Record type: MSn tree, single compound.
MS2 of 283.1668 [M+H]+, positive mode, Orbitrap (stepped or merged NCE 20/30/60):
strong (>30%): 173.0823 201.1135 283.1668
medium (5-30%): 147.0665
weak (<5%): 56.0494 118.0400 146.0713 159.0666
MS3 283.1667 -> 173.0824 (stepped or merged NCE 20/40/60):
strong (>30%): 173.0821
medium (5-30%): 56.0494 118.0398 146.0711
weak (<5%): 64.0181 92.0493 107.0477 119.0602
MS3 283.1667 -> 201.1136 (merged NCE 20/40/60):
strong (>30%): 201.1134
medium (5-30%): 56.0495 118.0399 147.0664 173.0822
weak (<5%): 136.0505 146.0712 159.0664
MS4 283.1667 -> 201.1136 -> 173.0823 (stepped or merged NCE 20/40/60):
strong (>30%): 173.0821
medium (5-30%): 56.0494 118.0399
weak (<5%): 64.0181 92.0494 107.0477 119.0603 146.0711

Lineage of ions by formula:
C15H19N6+ -(C6H10N2)-> C9H9N4+
C15H19N6+ -(C4H6N2)-> C11H13N4+ -(C2H4)-> C9H9N4+
{"formula": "C15H18N6", "smiles": "c1cc2c(N3CCCC(n4cc(C)cn4)C3)ncnc2[nH]1"}
